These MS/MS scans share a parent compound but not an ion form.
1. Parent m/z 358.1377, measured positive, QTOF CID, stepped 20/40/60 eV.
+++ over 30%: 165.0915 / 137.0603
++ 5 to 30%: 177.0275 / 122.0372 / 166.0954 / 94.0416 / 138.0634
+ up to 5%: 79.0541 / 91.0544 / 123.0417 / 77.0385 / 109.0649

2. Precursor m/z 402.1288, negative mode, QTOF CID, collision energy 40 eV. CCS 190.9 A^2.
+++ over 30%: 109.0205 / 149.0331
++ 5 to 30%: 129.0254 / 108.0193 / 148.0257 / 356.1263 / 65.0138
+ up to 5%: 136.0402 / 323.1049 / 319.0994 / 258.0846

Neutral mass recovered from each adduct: 357.1304 from 358.1377 as [M+H]+, 357.1306 from 402.1288 as [M+HCOO]-.
1. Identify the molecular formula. C16H18F3N3O3
2. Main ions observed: from the [M+HCOO]- precursor, 356.1263 C16H17F3N3O3-; 149.0331 C5H4F3N2-; 129.0254 C5H3F2N2-; 109.0205 C5H2FN2-; 108.0193 C4H2N3O-
3. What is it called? N-[(3-ethoxy-4-methoxyphenyl)methyl]-1-(2,2,2-trifluoroethyl)-1H-pyrazole-4-carboxamide
4. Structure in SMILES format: CCOc1cc(CNC(=O)c2cnn(CC(F)(F)F)c2)ccc1OC
